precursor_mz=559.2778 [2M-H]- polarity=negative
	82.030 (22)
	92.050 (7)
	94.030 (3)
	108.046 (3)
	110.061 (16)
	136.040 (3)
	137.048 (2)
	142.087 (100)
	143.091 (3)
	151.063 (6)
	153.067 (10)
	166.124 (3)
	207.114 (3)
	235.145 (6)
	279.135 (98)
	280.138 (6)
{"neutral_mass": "280.1423", "formula": "C14H20N2O4", "fragments": "279.135 C14H19N2O4-, 153.067 C7H9N2O2-, 142.087 C7H12NO2-, 110.061 C6H8NO-, 82.030 C4H4NO-", "smiles": "C1(CC(=O)O)CCN(C(=O)CCc2cc(C)on2)CC1", "instrument": "Bruker timsTOF Pro 2", "collision_energy": "60 eV", "ccs": "231.8"}
